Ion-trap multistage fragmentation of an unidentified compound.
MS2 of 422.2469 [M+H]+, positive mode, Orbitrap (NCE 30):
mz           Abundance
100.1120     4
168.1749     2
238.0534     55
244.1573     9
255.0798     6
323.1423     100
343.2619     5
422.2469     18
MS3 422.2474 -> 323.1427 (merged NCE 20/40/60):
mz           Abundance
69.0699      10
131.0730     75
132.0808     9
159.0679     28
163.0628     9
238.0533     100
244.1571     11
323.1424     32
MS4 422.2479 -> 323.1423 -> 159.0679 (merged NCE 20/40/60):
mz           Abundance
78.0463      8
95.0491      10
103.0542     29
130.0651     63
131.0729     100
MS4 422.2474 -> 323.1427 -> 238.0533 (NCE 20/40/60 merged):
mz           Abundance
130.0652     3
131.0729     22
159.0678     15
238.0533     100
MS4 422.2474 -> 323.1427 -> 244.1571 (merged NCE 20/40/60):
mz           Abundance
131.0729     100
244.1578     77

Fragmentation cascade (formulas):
C22H36N3O3S+ -(C6H13N)-> C16H23N2O3S+ -(C6H14NO2S)-> C10H9NO+
C22H36N3O3S+ -(C6H13N)-> C16H23N2O3S+ -(C5H11N)-> C11H12NO3S+
C22H36N3O3S+ -(C6H13N)-> C16H23N2O3S+ -(CH3O2S)-> C15H20N2O+
Formula	C22H35N3O3S
Smiles	CC1CCN(C(CNC(=O)c2ccc3c(c2)CCCN3S(C)(=O)=O)C(C)C)CC1
